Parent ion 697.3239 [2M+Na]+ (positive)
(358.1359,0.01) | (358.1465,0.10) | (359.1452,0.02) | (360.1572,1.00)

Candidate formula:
C21H23NO3
Which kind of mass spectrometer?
Bruker timsTOF Pro 2
CE:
20 eV
Collision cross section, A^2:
273.6
